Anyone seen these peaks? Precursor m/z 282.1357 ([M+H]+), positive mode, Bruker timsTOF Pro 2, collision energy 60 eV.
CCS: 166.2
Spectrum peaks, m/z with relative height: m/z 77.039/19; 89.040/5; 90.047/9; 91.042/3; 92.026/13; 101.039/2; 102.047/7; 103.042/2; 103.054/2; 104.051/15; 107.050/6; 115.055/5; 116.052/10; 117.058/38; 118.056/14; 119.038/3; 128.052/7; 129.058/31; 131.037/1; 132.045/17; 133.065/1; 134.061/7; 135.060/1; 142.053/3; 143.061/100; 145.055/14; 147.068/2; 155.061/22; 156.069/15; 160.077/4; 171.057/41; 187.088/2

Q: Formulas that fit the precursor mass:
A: C12H24FNOS2 (+0.3 ppm), C15H15N5O (+2.7 ppm), C11H20FNO6 (+3.4 ppm), C11H21ClFN3O2 (-7.9 ppm), C12H19N5OS (-9.3 ppm); 18 CHNOPSFCl formulas within 10 ppm
Q: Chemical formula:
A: C15H15N5O
Q: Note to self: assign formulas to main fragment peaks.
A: 171.057 C10H7N2O+, 156.069 C10H8N2+, 155.061 C10H7N2+, 143.061 C9H7N2+, 77.039 C6H5+
Q: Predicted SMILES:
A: COc1ccc(-n2ccc(CNc3cnccn3)n2)cc1
Q: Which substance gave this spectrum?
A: N-{[1-(4-methoxyphenyl)-1H-pyrazol-3-yl]methyl}pyrazin-2-amine
